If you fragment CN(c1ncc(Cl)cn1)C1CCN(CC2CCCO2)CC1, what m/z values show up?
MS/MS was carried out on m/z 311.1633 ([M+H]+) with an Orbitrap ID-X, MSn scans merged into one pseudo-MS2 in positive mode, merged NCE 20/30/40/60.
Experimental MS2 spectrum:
41.0386,5 (C3H5+)|42.0339,8 (C2H4N+)|43.0178,30 (C2H3O+)|44.0495,5 (C2H6N+)|55.0542,26 (C4H7+)|57.0698,6 (C4H9+)|67.0541,11 (C5H7+)|70.0650,14 (C4H8N+)|81.0697,8 (C6H9+)|84.0806,11 (C5H10N+)|85.0646,11 (C5H9O+)|98.0963,48 (C6H12N+)|114.0912,7 (C6H12NO+)|124.1119,23 (C8H14N+)|168.1382,100 (C10H18NO+)|311.1636,13 (C15H24ClN4O+)
